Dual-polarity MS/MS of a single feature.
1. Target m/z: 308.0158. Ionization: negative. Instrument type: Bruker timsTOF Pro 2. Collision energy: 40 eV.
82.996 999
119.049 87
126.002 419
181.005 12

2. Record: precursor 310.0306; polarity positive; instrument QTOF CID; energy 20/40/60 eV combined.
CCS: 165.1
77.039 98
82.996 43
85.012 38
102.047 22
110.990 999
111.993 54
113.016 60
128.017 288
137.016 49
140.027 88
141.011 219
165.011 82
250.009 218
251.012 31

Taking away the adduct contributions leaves 309.0231 from 308.0158 as [M-H]-, 309.0233 from 310.0306 as [M+H]+.
1. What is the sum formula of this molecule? C14H12ClNO3S
2. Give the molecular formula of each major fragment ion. from the [M-H]- precursor, 126.002 C5H4NOS-, 119.049 C8H7O-, 82.996 C4H3S-
3. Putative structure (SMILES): O=C(O)CC(NC(=O)c1cccs1)c1ccccc1Cl
